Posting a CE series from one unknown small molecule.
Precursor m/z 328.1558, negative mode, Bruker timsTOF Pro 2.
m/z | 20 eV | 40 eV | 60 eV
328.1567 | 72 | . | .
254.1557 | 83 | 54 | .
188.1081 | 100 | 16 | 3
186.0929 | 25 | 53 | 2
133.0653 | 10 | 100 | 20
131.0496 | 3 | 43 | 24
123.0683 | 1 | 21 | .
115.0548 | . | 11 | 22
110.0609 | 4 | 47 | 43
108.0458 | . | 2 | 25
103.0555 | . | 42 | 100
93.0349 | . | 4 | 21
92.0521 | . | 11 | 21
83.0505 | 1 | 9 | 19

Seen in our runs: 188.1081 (C12H14NO-) tops the low-energy scan, 103.0555 (C8H7-) tops the high-energy scan.
Give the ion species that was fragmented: [M-H]-
Formula: C19H23NO4
Structure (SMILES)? Cc1cc(CN2CCC(c3ccccc3)C(CO)C2)oc1C(=O)O
